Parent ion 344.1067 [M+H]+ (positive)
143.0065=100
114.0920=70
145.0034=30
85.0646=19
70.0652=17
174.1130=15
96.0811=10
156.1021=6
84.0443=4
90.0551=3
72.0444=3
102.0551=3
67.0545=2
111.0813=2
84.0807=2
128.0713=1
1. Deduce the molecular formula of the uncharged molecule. C16H19ClFNO4
2. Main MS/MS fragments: 174.1130 C8H16NO3+, 156.1021 C8H14NO2+, 143.0065 C7H5ClF+, 114.0920 C6H12NO+, 96.0811 C6H10N+, 85.0646 C5H9O+, 84.0443 C4H6NO+, 70.0652 C4H8N+
3. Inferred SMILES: O=C(O)CCN(CC1CCCO1)C(=O)Cc1c(F)cccc1Cl
4. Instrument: Bruker timsTOF Pro 2
5. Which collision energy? 40 eV
6. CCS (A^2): 172.7
